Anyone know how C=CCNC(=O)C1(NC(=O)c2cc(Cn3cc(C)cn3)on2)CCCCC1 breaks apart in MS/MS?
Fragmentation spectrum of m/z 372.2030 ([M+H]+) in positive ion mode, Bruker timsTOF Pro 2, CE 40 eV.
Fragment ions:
major (30-100%): 164.0825	177.1028	205.0976
moderate (5-30%): 81.0701	95.0610	96.0813	124.0766	241.1444
CCS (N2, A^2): 198.4
